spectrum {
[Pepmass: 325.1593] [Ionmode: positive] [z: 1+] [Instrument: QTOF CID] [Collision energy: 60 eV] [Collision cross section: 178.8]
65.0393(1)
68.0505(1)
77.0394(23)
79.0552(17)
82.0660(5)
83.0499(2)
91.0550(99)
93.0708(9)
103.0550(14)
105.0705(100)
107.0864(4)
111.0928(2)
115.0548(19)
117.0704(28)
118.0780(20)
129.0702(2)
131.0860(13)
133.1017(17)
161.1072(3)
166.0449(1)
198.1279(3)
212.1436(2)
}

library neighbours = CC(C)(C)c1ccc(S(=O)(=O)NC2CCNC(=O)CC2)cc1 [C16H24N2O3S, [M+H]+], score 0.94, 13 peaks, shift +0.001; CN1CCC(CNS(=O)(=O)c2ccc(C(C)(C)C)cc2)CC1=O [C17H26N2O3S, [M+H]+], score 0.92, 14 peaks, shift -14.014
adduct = [M+H]+
formula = C16H24N2O3S
rdbe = 6
groups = amide, sulfonamide, benzene ring, pyrrolidine
smiles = CC1CN(S(=O)(=O)c2ccc(C(C)(C)C)cc2)CC1C(N)=O
